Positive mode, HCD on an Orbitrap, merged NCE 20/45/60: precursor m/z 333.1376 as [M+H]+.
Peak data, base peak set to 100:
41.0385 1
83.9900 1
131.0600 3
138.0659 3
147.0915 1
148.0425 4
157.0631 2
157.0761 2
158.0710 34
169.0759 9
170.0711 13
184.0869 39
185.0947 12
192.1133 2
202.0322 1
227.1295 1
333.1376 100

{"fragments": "185.0947 C11H11N3+, 184.0869 C11H10N3+, 170.0711 C10H8N3+, 169.0759 C11H9N2+, 158.0710 C9H8N3+, 148.0425 C5H10NO2S+, 131.0600 C8H7N2+", "formula": "C16H20N4O2S", "rdbe": "9", "groups": "aniline nitrogen, sulfonamide, benzene ring, pyrimidine", "smiles": "CN(CC1CN(c2ncnc3ccccc23)C1)S(=O)(=O)C1CC1"}
